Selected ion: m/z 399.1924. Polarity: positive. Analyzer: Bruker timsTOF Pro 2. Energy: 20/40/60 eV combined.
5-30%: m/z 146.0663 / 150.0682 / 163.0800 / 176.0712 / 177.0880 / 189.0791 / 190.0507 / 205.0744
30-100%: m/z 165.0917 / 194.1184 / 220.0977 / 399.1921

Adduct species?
[M+H]+
So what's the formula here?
C22H26N2O5
Annotation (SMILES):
COc1cc2c(cc1OC)CN(C(=O)NCCc1ccc3c(c1)OCCO3)CC2
